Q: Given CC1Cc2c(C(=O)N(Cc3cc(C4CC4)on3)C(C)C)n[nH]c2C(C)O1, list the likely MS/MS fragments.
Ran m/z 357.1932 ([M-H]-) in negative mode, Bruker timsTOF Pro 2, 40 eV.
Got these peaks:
LOW ABUNDANCE | 236.1426 65.9985
LESS ABUNDANT | 192.1141 107.0614
ABUNDANT | 108.0455
CCS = 194.0
